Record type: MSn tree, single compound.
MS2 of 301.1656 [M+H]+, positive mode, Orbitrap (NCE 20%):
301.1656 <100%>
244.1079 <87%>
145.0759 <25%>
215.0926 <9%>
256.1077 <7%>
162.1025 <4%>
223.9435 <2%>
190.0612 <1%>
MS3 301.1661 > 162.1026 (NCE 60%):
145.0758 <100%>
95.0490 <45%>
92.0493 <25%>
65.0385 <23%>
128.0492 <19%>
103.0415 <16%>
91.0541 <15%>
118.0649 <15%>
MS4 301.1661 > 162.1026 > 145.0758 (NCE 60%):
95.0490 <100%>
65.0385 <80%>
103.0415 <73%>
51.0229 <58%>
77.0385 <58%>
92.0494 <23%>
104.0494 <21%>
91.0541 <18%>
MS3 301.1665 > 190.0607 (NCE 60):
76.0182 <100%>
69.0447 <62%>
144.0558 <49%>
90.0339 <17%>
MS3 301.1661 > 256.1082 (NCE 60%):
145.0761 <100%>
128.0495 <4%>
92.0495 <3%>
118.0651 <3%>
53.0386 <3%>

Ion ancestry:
C16H21N4O2+ -(C7H9NO2)-> C9H12N3+ -(H3N)-> C9H9N2+
C16H21N4O2+ -(C2H7N)-> C14H14N3O2+
1. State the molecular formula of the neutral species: C16H20N4O2
2. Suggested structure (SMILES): CCN1CC(C(=O)NCc2nc3ccccc3n2C)CC1=O
